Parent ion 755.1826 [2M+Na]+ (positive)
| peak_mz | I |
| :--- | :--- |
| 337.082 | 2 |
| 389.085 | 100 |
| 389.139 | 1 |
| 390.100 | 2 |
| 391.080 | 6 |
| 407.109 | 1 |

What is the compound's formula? C15H18ClF3N2O3. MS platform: Bruker timsTOF Pro 2. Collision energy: 20/40/60 eV combined. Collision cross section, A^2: 268.5.
